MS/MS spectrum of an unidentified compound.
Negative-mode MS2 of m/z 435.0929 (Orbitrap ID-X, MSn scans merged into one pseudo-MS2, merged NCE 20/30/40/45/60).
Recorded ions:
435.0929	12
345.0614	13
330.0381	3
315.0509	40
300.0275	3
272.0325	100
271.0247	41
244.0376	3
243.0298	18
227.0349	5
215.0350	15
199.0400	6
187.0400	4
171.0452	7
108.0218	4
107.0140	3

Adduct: [M-H]-
Formula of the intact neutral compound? C20H20O11
Natural-product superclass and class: Shikimates and Phenylpropanoids; Xanthones; Plant xanthones
Identify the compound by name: 7-O-Methylmangiferin
Enter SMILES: c12cc(O)c(OC)cc1c(=O)c1c(O)c(C3OC(CO)C(O)C(O)C3O)c(O)cc1o2
Typical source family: Polygalaceae
